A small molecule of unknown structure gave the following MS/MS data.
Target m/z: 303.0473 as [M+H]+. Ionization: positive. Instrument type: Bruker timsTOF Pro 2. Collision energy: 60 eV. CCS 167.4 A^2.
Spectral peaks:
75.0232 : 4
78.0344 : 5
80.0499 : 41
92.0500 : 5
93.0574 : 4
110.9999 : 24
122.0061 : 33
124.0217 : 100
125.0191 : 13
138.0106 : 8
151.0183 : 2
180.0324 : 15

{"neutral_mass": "302.0393", "formula": "C14H11ClN4S", "smiles": "Clc1cccc(-n2cnnc2SCc2ccccn2)c1"}
